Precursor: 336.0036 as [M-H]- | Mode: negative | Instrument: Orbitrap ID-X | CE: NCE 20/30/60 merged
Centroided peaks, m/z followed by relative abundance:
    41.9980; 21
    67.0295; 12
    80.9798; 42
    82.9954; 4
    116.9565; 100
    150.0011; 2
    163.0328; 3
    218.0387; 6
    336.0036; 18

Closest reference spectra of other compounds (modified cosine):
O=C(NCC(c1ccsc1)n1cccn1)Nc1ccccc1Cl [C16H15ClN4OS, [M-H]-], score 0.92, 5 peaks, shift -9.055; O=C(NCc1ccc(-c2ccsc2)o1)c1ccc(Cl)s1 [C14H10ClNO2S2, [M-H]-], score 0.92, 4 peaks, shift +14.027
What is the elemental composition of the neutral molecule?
C14H12ClN3OS2
Main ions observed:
218.0387 C10H8N3OS-, 116.9565 C4H2ClS-, 82.9954 C4H3S-, 80.9798 C4HS-, 67.0295 C3H3N2-, 41.9980 CNO-
Total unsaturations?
10
Enter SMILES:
O=C(NCC(c1cccs1)n1cccn1)c1ccc(Cl)s1
